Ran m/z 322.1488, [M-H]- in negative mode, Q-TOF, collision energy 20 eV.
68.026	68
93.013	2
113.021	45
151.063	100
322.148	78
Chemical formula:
C15H19F2N5O
Which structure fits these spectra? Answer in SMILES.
CC(c1ccc(F)c(F)c1)N(C)C(=O)NCCCn1cncn1
